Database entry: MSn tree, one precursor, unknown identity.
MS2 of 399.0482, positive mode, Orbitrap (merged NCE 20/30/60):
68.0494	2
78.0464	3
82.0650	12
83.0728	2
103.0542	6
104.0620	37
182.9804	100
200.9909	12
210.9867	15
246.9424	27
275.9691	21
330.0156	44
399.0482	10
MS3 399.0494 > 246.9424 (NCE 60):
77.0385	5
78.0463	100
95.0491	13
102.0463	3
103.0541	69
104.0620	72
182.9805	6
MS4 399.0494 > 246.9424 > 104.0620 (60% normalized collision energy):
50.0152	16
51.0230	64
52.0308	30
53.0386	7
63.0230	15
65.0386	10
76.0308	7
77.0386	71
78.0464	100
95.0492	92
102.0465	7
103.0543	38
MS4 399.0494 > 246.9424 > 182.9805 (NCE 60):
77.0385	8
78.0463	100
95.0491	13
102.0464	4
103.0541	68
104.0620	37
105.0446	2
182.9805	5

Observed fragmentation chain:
C15H20BrN4O2S+ -(C7H12N4)-> C8H8BrO2S+ -(BrO2S)-> C8H8+
C15H20BrN4O2S+ -(C7H12N4)-> C8H8BrO2S+ -(O2S)-> C8H8Br+
What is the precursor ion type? [M+H]+. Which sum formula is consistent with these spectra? C15H19BrN4O2S. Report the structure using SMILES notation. Cc1cc(Br)cc(C)c1S(=O)(=O)N1CCCC(n2cncn2)C1. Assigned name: 1-(4-bromo-2,6-dimethylbenzenesulfonyl)-3-(1H-1,2,4-triazol-1-yl)piperidine.
